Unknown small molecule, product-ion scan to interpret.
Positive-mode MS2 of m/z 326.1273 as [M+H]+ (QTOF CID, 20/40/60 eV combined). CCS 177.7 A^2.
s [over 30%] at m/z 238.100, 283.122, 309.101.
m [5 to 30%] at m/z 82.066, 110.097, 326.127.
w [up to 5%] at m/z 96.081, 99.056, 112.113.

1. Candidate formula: C15H20ClN3O3
2. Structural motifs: amide, tertiary amine, urea, benzene ring, piperidine, aryl chloride
3. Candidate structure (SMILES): NC(=O)NC(=O)CN1CCCC(COc2ccccc2Cl)C1
